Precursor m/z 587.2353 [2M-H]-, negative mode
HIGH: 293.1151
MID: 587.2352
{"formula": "C14H18N2O5", "instrument": "Bruker timsTOF Pro 2", "collision_energy": "20 eV", "ccs": "237.3"}
